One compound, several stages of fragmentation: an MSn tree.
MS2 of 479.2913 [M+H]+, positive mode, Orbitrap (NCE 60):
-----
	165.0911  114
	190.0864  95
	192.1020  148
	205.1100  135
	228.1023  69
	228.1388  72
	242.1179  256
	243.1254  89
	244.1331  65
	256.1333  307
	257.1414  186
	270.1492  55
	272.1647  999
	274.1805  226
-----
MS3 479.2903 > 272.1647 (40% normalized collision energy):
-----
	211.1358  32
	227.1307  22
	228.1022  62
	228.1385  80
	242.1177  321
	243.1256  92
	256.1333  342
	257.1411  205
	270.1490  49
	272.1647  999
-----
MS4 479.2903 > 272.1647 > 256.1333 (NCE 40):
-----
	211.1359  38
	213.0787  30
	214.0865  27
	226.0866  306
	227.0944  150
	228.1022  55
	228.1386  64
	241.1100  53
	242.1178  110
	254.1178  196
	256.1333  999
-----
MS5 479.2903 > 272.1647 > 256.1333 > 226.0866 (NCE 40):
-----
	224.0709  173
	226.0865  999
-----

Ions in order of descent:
C29H39N2O4+ -(C12H17NO2)-> C17H22NO2+ -(CH4)-> C16H18NO2+ -(C2H6)-> C14H12NO2+
- Predicted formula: C29H38N2O4
- What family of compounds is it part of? Emetine alkaloids
- Can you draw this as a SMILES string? CCC1CN2CCc3cc(OC)c(OC)cc3C2CC1CC1=NCCc2cc(OC)c(OC)cc21
